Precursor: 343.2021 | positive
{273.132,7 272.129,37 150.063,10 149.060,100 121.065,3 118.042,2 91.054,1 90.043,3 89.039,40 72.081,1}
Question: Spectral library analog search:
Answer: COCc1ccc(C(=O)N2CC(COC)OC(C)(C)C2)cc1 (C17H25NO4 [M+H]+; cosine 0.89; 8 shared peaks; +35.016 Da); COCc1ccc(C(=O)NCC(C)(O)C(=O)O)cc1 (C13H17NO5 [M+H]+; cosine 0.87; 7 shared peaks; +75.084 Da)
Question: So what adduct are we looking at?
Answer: [M+H]+
Question: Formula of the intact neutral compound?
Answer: C20H26N2O3
Question: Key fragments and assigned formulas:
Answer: 272.129 C16H18NO3+; 149.060 C9H9O2+; 89.039 C7H5+
Question: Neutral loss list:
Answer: C4H9N (pyrrolidine) to 272.129
Question: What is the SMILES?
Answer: COCc1ccc(C(=O)NCC(c2ccc(C)o2)N2CCCC2)cc1
Question: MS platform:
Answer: Bruker timsTOF Pro 2
Question: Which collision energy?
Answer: 20/40/60 eV combined
Question: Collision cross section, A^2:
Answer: 189.1
